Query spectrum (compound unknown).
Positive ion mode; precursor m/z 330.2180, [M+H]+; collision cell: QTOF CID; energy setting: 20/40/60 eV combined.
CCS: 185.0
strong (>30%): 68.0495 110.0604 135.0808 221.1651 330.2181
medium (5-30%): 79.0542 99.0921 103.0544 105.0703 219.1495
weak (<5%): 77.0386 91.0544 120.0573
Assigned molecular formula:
C19H27N3O2
Molecular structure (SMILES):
COc1ccc(CCN2CCN(Cc3c(C)noc3C)CC2)cc1
